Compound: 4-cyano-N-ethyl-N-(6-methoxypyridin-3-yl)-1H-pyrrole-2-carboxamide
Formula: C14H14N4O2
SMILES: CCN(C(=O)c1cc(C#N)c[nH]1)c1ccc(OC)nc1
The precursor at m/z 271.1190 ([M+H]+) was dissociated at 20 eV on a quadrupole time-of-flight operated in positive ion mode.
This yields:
| m/z | rel. int. | ion |
|---|---|---|
| 138.0796 | 6 | C7H10N2O+ |
| 153.1029 | 100 | C8H13N2O+ |
| 271.1195 | 9 | C14H15N4O2+ |
CCS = 168.4
